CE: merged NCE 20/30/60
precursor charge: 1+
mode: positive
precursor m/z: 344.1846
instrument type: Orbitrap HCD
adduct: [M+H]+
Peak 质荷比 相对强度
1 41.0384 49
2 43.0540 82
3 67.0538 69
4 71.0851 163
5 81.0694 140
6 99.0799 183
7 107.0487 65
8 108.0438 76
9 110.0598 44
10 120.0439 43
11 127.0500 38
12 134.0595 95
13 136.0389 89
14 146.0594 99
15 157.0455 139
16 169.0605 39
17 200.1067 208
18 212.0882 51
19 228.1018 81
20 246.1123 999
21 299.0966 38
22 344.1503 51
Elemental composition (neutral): C20H25NO4
Connectivity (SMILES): CCCCCC(=O)Oc1ccccc1N1C(=O)C2CCCCC2C1=O
